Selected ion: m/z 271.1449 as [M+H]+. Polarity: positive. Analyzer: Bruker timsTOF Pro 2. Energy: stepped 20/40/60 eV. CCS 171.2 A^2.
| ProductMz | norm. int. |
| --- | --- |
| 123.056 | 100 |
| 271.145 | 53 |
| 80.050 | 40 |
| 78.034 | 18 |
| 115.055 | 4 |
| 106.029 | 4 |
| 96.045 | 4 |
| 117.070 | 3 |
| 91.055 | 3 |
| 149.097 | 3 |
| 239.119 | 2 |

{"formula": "C16H18N2O2", "smiles": "C(C)(COC)(NC(=O)c1cccnc1)c1ccccc1"}
